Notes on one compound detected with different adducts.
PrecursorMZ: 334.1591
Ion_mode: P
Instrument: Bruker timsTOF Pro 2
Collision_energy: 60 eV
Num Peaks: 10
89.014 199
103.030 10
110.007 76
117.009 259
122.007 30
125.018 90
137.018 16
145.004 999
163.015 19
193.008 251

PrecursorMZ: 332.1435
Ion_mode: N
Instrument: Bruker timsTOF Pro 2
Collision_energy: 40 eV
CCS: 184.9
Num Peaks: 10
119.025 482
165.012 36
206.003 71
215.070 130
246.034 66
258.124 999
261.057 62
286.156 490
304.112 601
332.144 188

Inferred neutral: 333.1518 from 334.1591 as [M+H]+; 333.1508 from 332.1435 as [M-H]-
{"formula": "C17H23N3O2S", "fragments": "from the [M-H]- precursor, 304.112 C15H18N3O2S-; 286.156 C16H20N3O2-; 258.124 C14H16N3O2-; 206.003 C8H4N3O2S-; 119.025 C6H3N2O-", "smiles": "CSc1[nH]c(=O)c(C(=O)NCC2(CC(C)C)CCC2)cc1C#N"}
